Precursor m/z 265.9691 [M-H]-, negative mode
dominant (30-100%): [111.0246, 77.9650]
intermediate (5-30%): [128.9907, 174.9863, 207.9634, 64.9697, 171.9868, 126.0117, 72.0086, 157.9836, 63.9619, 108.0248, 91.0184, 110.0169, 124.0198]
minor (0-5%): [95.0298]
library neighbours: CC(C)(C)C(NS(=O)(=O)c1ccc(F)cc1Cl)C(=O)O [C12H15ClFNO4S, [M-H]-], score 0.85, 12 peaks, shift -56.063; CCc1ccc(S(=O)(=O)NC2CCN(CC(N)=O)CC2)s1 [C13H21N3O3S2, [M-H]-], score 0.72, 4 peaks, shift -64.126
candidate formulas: C6H9ClF3NOS2 (-0.9 ppm), C8H7ClFNO4S (-1.7 ppm), C9H5N3O3S2 (-3.2 ppm), C7H5ClF2N3O2P (-4.6 ppm); 15 CHNOPSFCl formulas within 5 ppm
formula: C8H7ClFNO4S
fragments: 207.9634 C6H4ClFNO2S-, 171.9868 C6H3FNO2S-, 128.9907 C6H3ClF-, 77.9650 NO2S-, 64.9697 HO2S-
smiles: O=C(O)CNS(=O)(=O)c1ccc(F)cc1Cl
instrument: Orbitrap ID-X
collision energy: 60% (normalized)
